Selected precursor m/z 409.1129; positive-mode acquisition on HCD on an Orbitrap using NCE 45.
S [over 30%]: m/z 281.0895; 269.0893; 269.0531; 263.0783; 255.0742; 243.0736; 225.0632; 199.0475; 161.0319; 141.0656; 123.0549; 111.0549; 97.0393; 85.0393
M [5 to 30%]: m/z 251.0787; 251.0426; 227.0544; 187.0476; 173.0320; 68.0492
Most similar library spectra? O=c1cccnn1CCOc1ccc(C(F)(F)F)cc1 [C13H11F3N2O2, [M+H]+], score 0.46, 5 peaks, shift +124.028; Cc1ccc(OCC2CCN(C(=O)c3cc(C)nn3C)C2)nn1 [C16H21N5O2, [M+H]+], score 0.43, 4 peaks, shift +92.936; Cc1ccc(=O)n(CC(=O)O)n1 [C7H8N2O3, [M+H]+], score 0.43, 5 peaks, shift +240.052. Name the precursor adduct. [M+H]+. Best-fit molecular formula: C18H15F3N4O4. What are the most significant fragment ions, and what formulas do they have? 281.0895 C14H12F3N2O+, 269.0531 C12H8F3N2O2+, 255.0742 C12H10F3N2O+, 243.0736 C11H10F3N2O+, 141.0656 C6H9N2O2+, 123.0549 C6H7N2O+, 111.0549 C5H7N2O+, 97.0393 C4H5N2O+. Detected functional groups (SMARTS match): ketone; aniline nitrogen; carbamate; benzene ring; aryl fluoride. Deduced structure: C1(=O)C=CN(c2c(F)cc(N3CC(CNc4ccon4)OC3=O)c(F)c2F)CC1. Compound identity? Contezolid.
